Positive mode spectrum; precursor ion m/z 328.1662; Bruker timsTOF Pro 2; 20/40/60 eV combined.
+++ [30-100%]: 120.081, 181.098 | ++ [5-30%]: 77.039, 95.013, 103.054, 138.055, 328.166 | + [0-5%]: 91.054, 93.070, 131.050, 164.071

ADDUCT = [M+H]+
FORMULA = C18H21N3O3
SMILES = NC(Cc1ccccc1)C(=O)N1CCN(C(=O)c2ccco2)CC1
